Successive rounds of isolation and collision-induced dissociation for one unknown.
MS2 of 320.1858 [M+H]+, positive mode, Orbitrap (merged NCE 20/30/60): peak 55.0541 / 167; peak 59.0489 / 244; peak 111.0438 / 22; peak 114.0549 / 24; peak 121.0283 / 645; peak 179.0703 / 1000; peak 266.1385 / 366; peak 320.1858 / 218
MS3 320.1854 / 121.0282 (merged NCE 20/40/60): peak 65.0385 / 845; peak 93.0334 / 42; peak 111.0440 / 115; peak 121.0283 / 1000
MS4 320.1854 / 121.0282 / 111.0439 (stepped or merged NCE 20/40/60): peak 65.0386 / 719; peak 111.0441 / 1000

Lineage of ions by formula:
C18H26NO4+, minus C11H21NO2 gives C7H5O2+
FORMULA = C18H25NO4
SMILES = COCCOc1ccc(C(=O)N2CCC(OCC3CC3)C2)cc1
